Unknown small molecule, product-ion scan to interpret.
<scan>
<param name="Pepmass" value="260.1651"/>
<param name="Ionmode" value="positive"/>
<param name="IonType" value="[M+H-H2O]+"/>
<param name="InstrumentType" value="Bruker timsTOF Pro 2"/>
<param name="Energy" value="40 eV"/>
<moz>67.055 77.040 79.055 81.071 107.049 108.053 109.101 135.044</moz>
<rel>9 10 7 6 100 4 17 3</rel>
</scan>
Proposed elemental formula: C16H23NO3
Functional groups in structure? amide, phenol, alcohol, benzene ring
Enter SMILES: CC(O)(CNC(=O)Cc1cccc(O)c1)C1CCCC1
